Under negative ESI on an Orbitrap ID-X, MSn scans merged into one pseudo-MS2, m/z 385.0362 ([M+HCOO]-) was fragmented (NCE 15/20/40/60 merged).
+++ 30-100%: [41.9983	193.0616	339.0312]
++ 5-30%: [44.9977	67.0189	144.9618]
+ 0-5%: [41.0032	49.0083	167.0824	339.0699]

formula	C15H14Cl2N2O3
fragments	339.0312 C15H13Cl2N2O3-; 193.0616 C9H9N2O3-; 41.9983 CNO-
neutral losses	CH2O2 (formic acid from the adduct) to 339.0312
diagnostic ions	41.9983 = cyanate
groups	amide, benzene ring, furan, aryl chloride
smiles	O=C(NCCCNC(=O)c1cc(Cl)ccc1Cl)c1ccco1
name	N-{3-[(2,5-dichlorobenzoyl)amino]propyl}-2-furamide
